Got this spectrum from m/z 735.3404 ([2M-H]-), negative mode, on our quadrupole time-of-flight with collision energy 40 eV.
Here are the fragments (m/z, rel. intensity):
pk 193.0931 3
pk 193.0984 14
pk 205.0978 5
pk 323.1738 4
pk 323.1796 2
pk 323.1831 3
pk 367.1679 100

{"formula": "C21H24N2O4", "fragments": "367.1679 C21H23N2O4-; 205.0978 C11H13N2O2-; 193.0984 C10H13N2O2-", "smiles": "CC(C)Cc1cc(C(=O)N2CC(C(=O)O)C(c3ccccc3)C2)cc(O)n1"}
